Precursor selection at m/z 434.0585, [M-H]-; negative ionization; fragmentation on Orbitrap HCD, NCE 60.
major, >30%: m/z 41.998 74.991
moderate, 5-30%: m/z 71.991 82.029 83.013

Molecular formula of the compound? C19H18ClN3O5S
What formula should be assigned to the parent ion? C19H17ClN3O5S-
Major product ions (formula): 83.013 C4H3O2-; 82.029 C4H4NO-; 41.998 CNO-
If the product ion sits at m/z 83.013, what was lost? C15H14ClN3O3S
Characteristic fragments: 41.998 = cyanate
Class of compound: Amino acids, peptides, and analogues
Any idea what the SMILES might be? Cc1onc(-c2ccccc2Cl)c1C(=O)NC1C(=O)N2C1SC(C)(C)C2C(=O)O
Which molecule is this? cloxacillin
